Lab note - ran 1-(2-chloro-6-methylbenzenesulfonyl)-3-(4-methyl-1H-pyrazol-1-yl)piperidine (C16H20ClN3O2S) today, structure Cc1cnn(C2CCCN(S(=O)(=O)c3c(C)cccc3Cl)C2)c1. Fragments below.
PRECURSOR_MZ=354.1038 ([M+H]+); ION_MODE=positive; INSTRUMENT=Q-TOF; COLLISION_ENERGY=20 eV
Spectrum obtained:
#Mass;RelativeIntensity;ion
125.016;3;C7H6Cl+
188.977;8;C7H6ClO2S+
218.004;24;C8H9ClNO2S+
272.051;100;C12H15ClNO2S+
354.104;79;C16H21ClN3O2S+
